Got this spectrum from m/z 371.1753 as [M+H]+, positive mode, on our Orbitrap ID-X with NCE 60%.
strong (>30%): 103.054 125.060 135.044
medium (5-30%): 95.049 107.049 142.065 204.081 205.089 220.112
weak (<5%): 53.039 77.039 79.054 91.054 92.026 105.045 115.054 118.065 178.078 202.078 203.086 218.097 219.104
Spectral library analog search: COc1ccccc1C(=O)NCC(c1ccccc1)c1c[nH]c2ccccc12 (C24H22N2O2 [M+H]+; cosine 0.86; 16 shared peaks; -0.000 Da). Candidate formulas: C24H22N2O2 (-0.3 ppm), C17H32Cl2O4 (+0.7 ppm), C21H23FN2O3 (-3.4 ppm), C15H31ClN2O4S (-3.5 ppm); 37 CHNOPSFCl formulas within 5 ppm. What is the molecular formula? C24H22N2O2. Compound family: Organoheterocyclic compounds / Indoles and derivatives. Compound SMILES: c1cccc(C(CNC(=O)c2cccc(OC)c2)c2c[nH]c3ccccc23)c1.
